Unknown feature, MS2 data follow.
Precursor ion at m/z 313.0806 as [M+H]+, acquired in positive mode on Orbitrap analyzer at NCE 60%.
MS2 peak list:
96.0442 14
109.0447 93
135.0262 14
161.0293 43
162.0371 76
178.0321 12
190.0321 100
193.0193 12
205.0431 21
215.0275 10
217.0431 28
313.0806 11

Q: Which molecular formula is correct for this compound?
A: C17H13FN2OS
Q: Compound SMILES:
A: O=C(NCc1ccc(F)cc1)c1ccc(-c2ccsc2)nc1
Q: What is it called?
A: N-[(4-FLUOROPHENYL)METHYL]-6-(THIOPHEN-3-YL)PYRIDINE-3-CARBOXAMIDE
